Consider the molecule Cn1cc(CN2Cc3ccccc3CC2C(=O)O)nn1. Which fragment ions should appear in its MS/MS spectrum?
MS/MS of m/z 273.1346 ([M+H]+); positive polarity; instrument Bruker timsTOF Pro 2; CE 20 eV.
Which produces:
<mz>227.129 132.081 273.135 178.087 170.097 199.123 130.066 245.129 68.050 201.139 146.097 190.087 158.097 144.081 131.074 168.081</mz>
<h>1.00 0.27 0.23 0.19 0.13 0.12 0.12 0.09 0.08 0.05 0.04 0.04 0.03 0.03 0.03 0.03</h>
